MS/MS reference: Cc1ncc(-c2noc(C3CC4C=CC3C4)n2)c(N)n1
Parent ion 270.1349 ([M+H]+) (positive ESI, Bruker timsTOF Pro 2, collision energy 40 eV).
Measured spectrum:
intense (> 30 %): 150.078 [C6H8N5+],204.088 [C9H10N5O+] | moderate (5–30 %): 151.062,186.078 [C9H8N5+] | faint (≤ 5 %): 135.067 [C6H7N4+],149.070 [C8H9N2O+],162.078 [C7H8N5+]
Ion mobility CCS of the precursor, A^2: 165.7
